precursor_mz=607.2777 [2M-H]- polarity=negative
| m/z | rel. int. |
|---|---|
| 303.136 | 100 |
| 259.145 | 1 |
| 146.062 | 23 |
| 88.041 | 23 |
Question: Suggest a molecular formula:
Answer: C16H20N2O4
Question: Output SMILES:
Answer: CN(CC(=O)O)C(=O)CCCN1C(=O)CCc2ccccc21
Question: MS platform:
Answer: Bruker timsTOF Pro 2
Question: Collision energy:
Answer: 20/40/60 eV combined
Question: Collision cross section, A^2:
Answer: 233.8
